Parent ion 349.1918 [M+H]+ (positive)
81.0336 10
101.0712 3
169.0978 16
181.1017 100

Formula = C22H24N2O2
Smiles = CC(NCC(=O)N(C)Cc1ccco1)c1ccc(-c2ccccc2)cc1
Instrument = Bruker timsTOF Pro 2
Collision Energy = 20 eV
Ccs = 190.9
